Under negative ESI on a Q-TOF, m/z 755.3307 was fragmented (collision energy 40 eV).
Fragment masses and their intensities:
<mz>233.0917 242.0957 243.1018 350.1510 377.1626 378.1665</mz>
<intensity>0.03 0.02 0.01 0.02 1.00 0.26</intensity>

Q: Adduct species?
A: [2M-H]-
Q: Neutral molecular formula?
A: C21H22N4O3
Q: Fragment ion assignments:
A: 377.1626 C21H21N4O3-
Q: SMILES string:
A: Cc1ccccc1-c1nnc(CN2CCN(C(=O)c3cccc(O)c3)CC2)o1
